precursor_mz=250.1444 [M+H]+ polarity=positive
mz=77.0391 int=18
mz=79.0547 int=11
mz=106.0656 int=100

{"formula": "C14H19NO3", "fragments": "106.0656 C7H8N+, 79.0547 C6H7+, 77.0391 C6H5+", "smiles": "COC(=O)Cc1ccc(NC(=O)CC(C)C)cc1", "instrument": "Bruker timsTOF Pro 2", "collision_energy": "60 eV", "ccs": "163.4"}
